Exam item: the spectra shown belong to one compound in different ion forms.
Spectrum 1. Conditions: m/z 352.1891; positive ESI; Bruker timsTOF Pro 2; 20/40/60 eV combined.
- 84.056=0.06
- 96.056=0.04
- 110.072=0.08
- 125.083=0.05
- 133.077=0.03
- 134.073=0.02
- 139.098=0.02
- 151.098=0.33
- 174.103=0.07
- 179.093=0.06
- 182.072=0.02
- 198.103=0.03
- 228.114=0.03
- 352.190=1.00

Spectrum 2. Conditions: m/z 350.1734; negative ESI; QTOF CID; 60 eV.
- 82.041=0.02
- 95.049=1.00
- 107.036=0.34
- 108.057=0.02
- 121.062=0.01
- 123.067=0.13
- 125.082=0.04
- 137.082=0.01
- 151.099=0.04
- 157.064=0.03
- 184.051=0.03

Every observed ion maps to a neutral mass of 351.1818 from 352.1891 as [M+H]+; 351.1807 from 350.1734 as [M-H]-.
formula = C18H21N7O
fragments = from the [M+H]+ precursor, 179.093 C8H11N4O+; 174.103 C10H12N3+; 151.098 C7H11N4+; 110.072 C5H8N3+; 84.056 C3H6N3+
smiles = Cc1nnc2n1CC(C(=O)Nc1cn(C)nc1-c1ccccc1)N(C)C2
